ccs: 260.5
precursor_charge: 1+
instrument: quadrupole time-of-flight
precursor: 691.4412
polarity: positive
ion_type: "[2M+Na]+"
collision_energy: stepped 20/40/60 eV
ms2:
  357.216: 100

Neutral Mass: 334.2256
Formula: C19H30N2O3
